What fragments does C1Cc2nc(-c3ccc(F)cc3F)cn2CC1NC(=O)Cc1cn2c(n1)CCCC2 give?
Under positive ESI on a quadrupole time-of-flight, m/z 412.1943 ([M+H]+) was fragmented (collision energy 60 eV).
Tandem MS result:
127.036 83
135.093 999
154.047 174
163.087 128 C9H11N2O+
193.058 170 C10H7F2N2+
194.066 367 C10H8F2N2+
207.074 191 C11H9F2N2+
218.066 100 C12H8F2N2+
231.074 108 C13H9F2N2+
233.089 464 C13H11F2N2+
251.100 112
276.095 283 C14H12F2N3O+
Collision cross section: 200.1
